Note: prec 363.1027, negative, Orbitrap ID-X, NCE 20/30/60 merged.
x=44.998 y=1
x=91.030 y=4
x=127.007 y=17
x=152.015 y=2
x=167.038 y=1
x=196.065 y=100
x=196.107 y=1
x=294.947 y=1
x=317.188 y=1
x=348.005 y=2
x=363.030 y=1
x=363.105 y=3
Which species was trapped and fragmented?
[M-H]-
Candidate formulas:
C10H20N8O3S2 (0.0 ppm), C17H18ClFN4O2 (-0.7 ppm), C8H20ClF2N8O2P (-1.0 ppm), C12H18ClF5N4O (+2.9 ppm), C10H14F6N6O2 (+4.8 ppm); 61 CHNOPSFCl formulas within 5 ppm
Chemical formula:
C17H18ClFN4O2
Assign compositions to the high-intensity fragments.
196.065 C9H11ClN3-; 127.007 C5H4ClN2-; 91.030 C5H3N2-
What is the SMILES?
COc1ccc(NC(=O)N2CCN(c3ccncc3Cl)CC2)cc1F
